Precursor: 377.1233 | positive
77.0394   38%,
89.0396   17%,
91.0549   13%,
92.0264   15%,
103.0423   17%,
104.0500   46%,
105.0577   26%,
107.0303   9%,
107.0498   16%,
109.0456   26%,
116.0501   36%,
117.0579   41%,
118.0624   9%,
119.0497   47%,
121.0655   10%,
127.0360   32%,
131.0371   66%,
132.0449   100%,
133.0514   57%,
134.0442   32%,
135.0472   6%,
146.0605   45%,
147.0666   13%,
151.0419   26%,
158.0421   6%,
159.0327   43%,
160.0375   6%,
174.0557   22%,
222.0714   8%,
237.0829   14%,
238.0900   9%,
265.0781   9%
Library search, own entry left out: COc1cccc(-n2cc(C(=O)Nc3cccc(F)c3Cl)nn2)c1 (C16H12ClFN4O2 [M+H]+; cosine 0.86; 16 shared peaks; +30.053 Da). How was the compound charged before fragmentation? [M+H]+. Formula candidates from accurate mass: C15H31Cl2O2PS (+0.2 ppm), C15H17ClN8O2 (-0.7 ppm), C18H15F3N4O2 (+3.5 ppm), C18H21N2O5P (-7.4 ppm), C11H20F3N4O5P (+9.8 ppm); 134 CHNOPSFCl formulas within 10 ppm. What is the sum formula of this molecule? C18H15F3N4O2. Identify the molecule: N-[2,2-difluoro-2-(3-fluorophenyl)ethyl]-1-(3-methoxyphenyl)-1H-1,2,3-triazole-4-carboxamide. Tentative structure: COc1cccc(-n2cc(C(=O)NCC(F)(F)c3cccc(F)c3)nn2)c1. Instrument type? Bruker timsTOF Pro 2. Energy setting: 60 eV.
